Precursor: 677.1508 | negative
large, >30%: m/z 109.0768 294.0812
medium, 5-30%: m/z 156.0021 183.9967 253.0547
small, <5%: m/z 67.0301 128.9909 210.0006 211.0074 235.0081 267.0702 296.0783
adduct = [2M-H]-
neutral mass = 339.0786
formula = C15H15ClFN3O3
fragments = 294.0812 C14H14ClFN3O-, 183.9967 C8H4ClFNO-, 156.0021 C7H4ClFN-, 109.0768 C6H9N2-
rdbe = 9
smiles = CCCn1cc(C(=O)NC(C(=O)O)c2ccc(Cl)c(F)c2)cn1
instrument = Bruker timsTOF Pro 2
collision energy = 60 eV
ccs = 250.9
